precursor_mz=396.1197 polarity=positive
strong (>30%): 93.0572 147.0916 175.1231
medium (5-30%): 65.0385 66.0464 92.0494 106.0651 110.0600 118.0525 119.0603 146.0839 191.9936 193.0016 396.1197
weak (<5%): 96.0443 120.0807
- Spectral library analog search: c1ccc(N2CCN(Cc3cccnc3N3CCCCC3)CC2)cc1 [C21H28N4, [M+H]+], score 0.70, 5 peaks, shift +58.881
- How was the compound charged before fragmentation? [M]+
- Elemental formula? C21H22N3OS2+
- Based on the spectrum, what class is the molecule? Organoheterocyclic compounds / Benzothiazoles
- Substructures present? aniline nitrogen; thioether; benzene ring; pyridine; thiazole
- Connectivity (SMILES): CCn1c(=Cc2cccc[n+]2CC)sc(=C2Sc3ccccc3N2C)c1=O
- MS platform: Orbitrap ID-X, MSn scans merged into one pseudo-MS2
- Collision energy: NCE 20/40/45/60 merged
